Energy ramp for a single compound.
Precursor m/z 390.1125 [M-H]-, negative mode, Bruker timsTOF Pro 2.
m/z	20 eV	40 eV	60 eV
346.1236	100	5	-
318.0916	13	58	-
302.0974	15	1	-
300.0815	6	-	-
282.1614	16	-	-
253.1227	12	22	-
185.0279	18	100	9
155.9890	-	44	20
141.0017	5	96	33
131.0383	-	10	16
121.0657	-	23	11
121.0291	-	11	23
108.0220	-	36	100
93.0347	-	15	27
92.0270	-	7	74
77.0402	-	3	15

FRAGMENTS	346.1236 C17H20N3O3S-, 318.0916 C15H16N3O3S-, 302.0974 C15H16N3O2S-, 185.0279 C8H9O3S-, 141.0017 C6H5O2S-, 121.0657 C8H9O-, 121.0291 C7H5O2-, 93.0347 C6H5O-
FORMULA	C18H21N3O5S
SMILES	C1(c2ccnn2C)=CCN(S(=O)(=O)c2ccc(OCC)c(C(=O)O)c2)CC1
